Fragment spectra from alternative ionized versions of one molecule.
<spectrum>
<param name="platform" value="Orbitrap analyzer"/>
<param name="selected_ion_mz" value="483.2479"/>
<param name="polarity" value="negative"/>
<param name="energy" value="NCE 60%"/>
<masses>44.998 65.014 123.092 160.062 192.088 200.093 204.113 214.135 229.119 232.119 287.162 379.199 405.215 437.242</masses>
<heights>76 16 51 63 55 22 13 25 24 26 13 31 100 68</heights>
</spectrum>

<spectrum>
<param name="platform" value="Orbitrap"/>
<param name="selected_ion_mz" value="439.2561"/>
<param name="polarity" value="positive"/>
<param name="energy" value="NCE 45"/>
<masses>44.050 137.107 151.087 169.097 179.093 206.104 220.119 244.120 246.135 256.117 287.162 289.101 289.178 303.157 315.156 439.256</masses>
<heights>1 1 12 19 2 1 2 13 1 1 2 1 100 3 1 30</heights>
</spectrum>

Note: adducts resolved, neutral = 438.2497 from 483.2479 as [M+HCOO]-, 438.2488 from 439.2561 as [M+H]+.
Proposed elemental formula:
C22H30N8O2
For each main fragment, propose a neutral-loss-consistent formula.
from the [M+HCOO]- precursor, 437.242 C22H29N8O2-; 405.215 C21H25N8O-; 379.199 C19H23N8O-; 232.119 C11H14N5O-; 214.135 C13H16N3-
Putative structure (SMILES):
c1nc2c(N3CC4CN(C(=O)c5cc(C(C)(C)C)[nH]n5)CC4C3)ncnc2n1CCOC
